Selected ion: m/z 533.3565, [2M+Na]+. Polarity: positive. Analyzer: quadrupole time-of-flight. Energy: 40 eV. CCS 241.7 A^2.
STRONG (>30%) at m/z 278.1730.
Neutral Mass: 255.1834
Formula: C14H25NO3
Fragments: 278.1730 C14H25NNaO3+
